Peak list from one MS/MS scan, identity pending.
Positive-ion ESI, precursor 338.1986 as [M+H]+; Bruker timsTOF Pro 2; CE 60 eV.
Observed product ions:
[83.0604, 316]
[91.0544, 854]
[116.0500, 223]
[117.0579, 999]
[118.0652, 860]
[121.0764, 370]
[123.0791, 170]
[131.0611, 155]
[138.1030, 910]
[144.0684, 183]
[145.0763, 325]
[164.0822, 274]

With [M+H]+ as the ion type, we get M = 338.1986 - 1.0073 = 337.1913.
21 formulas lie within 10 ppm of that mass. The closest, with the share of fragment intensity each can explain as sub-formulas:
C16H24FN5O2 -0.2 ppm, 100%
C17H28N3O2P -1.8 ppm, 100%
C19H23N5O +3.2 ppm, 100%
Tie-break: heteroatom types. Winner C19H23N5O (+3.2 ppm, RDBE 11); runner-up C16H24FN5O2 needs more element kinds.
Assigned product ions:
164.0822 C8H10N3O+, loss of C11H14N2
145.0763 C9H9N2+, loss of C10H15N3O
144.0684 C9H8N2+, loss of C10H16N3O
138.1030 C7H12N3+, loss of C12H12N2O
131.0611 C8H7N2+, loss of C11H17N3O
121.0764 C7H9N2+, loss of C12H15N3O
118.0652 C8H8N+, loss of C11H16N4O
117.0579 C8H7N+, loss of C11H17N4O
116.0500 C8H6N+, loss of C11H18N4O
Assigned: (4R,5S)-1-cyclopropyl-4-[(2-ethyl-6-methylpyrimidin-4-yl)amino]-5-(pyridin-3-yl)pyrrolidin-2-one / C19H23N5O / c1c(C)nc(CC)nc1NC1CC(=O)N(C2CC2)C1c1cccnc1
